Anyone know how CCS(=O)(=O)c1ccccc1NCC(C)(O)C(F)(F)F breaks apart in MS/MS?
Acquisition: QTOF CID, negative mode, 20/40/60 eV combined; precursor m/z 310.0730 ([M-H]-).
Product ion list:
dominant: 93.0018 [C2H5O2S-]	240.0703 [C11H14NO3S-]. intermediate: 68.9959 [CF3-]	130.0667 [C9H8N-]	148.0768 [C9H10NO-]	212.0393 [C9H10NO3S-]. minor: 63.9626 [O2S-]	194.0284 [C9H8NO2S-]	196.0446	222.0599 [C11H12NO2S-]	310.0732 [C12H15F3NO3S-].
Collision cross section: 159.7
